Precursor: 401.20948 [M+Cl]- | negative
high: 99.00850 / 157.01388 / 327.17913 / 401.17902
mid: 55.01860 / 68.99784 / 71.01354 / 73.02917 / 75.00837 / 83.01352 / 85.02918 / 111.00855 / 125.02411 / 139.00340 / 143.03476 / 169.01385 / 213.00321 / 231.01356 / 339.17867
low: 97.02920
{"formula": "C21H34O5", "fragments": "83.01352 C4H3O2-; 73.02917 C3H5O2-; 71.01354 C3H3O2-; 68.99784 C3HO2-; 55.01860 C3H3O-", "smiles": "CC(=O)OC(CCCCCCCCCC(C)O)Cc1cc(O)cc(O)c1", "instrument": "Orbitrap ID-X", "collision_energy": "stepped or merged NCE 20/30/60"}
